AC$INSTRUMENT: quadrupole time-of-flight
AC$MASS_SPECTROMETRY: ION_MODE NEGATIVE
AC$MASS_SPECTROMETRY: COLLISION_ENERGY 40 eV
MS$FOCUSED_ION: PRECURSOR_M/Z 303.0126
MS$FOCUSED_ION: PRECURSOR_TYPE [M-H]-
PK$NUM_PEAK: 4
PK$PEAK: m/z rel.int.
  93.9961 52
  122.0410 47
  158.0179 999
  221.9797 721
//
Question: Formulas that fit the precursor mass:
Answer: C10H10ClFN4O2S (+0.6 ppm), C8H17O6PS2 (-1.8 ppm), C9H12Cl2F2N2O3 (+1.9 ppm), C10H12F4O2S2 (-5.3 ppm), C12H13ClO5S (+8.7 ppm); 77 CHNOPSFCl formulas within 10 ppm
Question: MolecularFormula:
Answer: C10H10ClFN4O2S
Question: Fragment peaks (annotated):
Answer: 221.9797 C7H6ClFNO2S-, 93.9961 CH4NO2S-
Question: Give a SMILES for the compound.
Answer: CN(Cc1nnc[nH]1)S(=O)(=O)c1cc(F)cc(Cl)c1
